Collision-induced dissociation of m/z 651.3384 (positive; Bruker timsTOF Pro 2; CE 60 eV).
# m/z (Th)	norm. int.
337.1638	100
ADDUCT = [2M+Na]+
FORMULA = C17H22N4O2
FRAGMENTS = 337.1638 C17H22N4NaO2+
